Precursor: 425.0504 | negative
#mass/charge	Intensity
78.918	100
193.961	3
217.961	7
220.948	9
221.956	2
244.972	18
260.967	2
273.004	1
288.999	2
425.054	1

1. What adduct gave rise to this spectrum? [M-H]-
2. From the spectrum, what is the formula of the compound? C21H19BrN2O3
3. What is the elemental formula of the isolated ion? C21H18BrN2O3-
4. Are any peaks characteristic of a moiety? 78.918 = bromide
5. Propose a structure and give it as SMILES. O=C(c1c[nH]c2ccc(Br)cc12)C1CCCN1C(=O)OCc1ccccc1
6. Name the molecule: benzyl 2-(5-bromo-1H-indole-3-carbonyl)pyrrolidine-1-carboxylate
7. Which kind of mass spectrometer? Orbitrap ID-X
8. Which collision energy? NCE 60
